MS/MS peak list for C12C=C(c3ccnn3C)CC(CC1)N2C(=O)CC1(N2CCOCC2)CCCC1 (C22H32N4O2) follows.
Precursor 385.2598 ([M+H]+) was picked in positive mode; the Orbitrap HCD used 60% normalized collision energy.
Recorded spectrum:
strong (>30%): 154.122 [C9H16NO+]
medium (5-30%): 68.049 [C4H6N+] 95.060 173.107 [C11H13N2+]
weak (<5%): 88.075 [C4H10NO+] 91.054 [C7H7+] 123.091 [C7H11N2+]
